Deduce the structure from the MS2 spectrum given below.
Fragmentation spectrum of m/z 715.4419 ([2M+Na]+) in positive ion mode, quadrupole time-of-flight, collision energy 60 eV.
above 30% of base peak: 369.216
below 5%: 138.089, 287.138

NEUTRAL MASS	346.2256
PRECURSOR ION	C40H60N4NaO6+
FRAGMENTS	369.216 C20H30N2NaO3+, 287.138 C16H19N2O3+
FORMULA	C20H30N2O3
RDBE	7
GROUPS	alcohol; urea; benzene ring; pyrrolidine
SMILES	O=C(NCc1cccc(OC2CCCCC2)c1)N1CCC(CCO)C1
